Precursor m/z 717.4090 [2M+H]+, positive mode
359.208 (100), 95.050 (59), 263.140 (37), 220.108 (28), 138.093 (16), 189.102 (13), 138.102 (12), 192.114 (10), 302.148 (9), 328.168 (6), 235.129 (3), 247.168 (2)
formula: C19H26N4O3
precursor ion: C38H53N8O6+
groups: amide, lactam, furan, pyrazole
smiles: c1cc(C)c(CN(CC)C(=O)C2CC(=O)N(C)C2c2cnn(C)c2C)o1
instrument: Bruker timsTOF Pro 2
collision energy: stepped 20/40/60 eV
ccs: 277.0
